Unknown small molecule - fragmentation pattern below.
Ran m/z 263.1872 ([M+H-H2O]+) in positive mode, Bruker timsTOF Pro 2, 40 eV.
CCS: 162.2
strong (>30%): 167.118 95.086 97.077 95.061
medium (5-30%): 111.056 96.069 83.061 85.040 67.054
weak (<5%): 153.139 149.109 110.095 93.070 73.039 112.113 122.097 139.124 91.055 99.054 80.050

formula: C14H24N4O2
smiles: Cn1ccnc1COCC(=O)NC(CN)C1CCCC1
